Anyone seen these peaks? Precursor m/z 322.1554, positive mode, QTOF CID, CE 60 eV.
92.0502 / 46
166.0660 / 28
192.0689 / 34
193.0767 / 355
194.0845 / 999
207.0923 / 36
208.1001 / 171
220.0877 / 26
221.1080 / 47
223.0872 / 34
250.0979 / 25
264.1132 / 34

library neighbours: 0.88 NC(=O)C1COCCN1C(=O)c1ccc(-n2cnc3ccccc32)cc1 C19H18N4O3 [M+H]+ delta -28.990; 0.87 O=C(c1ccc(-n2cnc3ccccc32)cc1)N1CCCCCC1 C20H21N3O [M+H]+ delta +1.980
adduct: [M+H]+
formula: C19H19N3O2
precursor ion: C19H20N3O2+
fragments: 264.1132 C16H14N3O+, 194.0845 C13H10N2+, 193.0767 C13H9N2+, 192.0689 C13H8N2+, 92.0502 C6H6N+
smiles: CC1C(O)CCN1C(=O)c1ccc(-n2cnc3ccccc32)cc1
